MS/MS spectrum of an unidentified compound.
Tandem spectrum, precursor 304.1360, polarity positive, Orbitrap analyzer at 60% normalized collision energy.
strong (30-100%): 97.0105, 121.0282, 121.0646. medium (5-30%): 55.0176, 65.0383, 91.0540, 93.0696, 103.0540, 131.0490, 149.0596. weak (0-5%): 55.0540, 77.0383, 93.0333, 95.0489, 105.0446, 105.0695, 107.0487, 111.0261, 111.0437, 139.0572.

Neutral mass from [M+H]+: 304.1360 - 1.0073 = 303.1287 Da.
Exam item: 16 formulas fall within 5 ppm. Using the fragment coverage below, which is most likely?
C9H17N7O5 -1.3 ppm, 83%
C14H19F2NO4 +1.7 ppm, 82%
C17H21NO2S -1.9 ppm, 100%
C10H18FN7OS +3.2 ppm, 70%
Alternative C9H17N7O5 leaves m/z 111.0261 unexplained; C17H21NO2S annotates it as C6H7S+.
Best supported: C17H21NO2S, mass error -1.9 ppm, RDBE 8.
Fragment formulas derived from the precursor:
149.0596 C9H9O2+, loss of C8H13NS
131.0490 C9H7O+, loss of C8H15NOS
121.0646 C8H9O+, loss of C9H13NOS
121.0282 C7H5O2+, loss of C10H17NS
103.0540 C8H7+, loss of C9H15NO2S
93.0696 C7H9+, loss of C10H13NO2S
91.0540 C7H7+, loss of C10H15NO2S
Cleavage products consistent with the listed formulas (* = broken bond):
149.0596 *C(=O)c1ccccc1OCC
121.0646 *c1ccccc1OCC
121.0282 *Oc1ccccc1C(*)=O
Everything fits CCOc1ccccc1C(=O)NCC(C)(C)c1ccsc1, a C17H21NO2S molecule.
